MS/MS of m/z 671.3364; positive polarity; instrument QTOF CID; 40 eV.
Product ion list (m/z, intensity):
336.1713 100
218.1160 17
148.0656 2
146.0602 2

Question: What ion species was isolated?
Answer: [2M+H]+
Question: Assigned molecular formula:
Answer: C20H21N3O2
Question: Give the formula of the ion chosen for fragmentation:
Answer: C40H43N6O4+
Question: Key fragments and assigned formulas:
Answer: 336.1713 C20H22N3O2+; 218.1160 C13H16NO2+
Question: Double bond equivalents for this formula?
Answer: 12
Question: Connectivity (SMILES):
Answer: O=C(c1cccc(CO)c1)N1CCCC(n2cnc3ccccc32)C1
